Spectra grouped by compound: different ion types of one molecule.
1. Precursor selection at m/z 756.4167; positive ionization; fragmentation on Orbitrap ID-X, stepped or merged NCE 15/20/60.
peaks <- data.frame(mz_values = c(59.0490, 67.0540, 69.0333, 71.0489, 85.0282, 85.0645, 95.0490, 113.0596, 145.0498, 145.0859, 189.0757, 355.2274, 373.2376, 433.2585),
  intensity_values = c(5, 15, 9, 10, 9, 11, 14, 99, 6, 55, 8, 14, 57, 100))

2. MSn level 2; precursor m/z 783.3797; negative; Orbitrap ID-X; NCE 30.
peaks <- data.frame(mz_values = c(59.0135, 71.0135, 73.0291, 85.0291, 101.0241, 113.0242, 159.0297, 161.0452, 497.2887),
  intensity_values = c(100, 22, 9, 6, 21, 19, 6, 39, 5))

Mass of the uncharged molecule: 738.3829 from 756.4167 as [M+NH4]+; 738.3815 from 783.3797 as [M+HCOO]-.
1. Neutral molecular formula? C38H58O14
2. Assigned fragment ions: from the [M+HCOO]- precursor, 161.0452 C6H9O5-, 113.0242 C5H5O3-, 101.0241 C4H5O3-, 71.0135 C3H3O2-, 59.0135 C2H3O2-
3. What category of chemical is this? Lipids and lipid-like molecules > Steroids and steroid derivatives > Steroid lactones
4. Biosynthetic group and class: Terpenoids > Steroids > Cardenolides
5. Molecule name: Urechitoxin
6. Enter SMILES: O1C(OC2CCC3(C)C(CCC4C3CCC3(C)C(C5=CC(=O)OC5)C(OC(C)=O)CC43O)C2)CC(OC)C(OC2OC(CO)C(O)C(O)C2O)C1C
